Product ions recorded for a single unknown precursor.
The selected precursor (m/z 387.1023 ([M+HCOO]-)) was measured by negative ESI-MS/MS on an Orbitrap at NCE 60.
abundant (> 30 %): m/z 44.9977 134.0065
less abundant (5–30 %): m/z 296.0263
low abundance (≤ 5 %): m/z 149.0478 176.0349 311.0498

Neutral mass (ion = [M+HCOO]-): 387.1023 - 44.9982 = 342.1041 Da.
With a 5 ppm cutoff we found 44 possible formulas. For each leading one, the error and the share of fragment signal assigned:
C16H12F2N6O +0.1 ppm, 100%
C18H18N2O3S +0.8 ppm, 100%
C11H18N8OS2 -1.2 ppm, 100%
C11H12F6N6 +3.9 ppm, 100%
C11H12F6N6 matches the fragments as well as C18H18N2O3S; still, the formula is C18H18N2O3S (+0.8 ppm, RDBE 11).
What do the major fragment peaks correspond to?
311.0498 C16H11N2O3S-, loss of C3H8O2
134.0065 C7H4NS-, loss of C12H15NO5
Interpreted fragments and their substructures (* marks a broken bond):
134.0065 *c1ccc2ncsc2c1
ID: COc1ccc(C(C)NC(=O)c2ccc3ncsc3c2)cc1OC  FORMULA: C18H18N2O3S
